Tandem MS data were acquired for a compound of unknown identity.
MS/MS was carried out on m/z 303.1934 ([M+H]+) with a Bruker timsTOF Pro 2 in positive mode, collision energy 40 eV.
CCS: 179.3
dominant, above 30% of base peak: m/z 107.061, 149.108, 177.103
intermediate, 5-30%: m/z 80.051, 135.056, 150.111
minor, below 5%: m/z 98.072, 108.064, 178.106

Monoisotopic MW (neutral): 302.1855. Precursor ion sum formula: C15H23N6O+. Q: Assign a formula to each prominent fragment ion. 177.103 C10H13N2O+; 149.108 C9H13N2+; 107.061 C6H7N2+. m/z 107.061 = C6H7N2+. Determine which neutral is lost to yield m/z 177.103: C5H10N4. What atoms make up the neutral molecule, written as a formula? C15H22N6O. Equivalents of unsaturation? 8. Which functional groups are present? amide, pyrazole. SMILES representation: CCCn1ncc(C(=O)NCc2nnc(C)n2C)c1C1CC1.
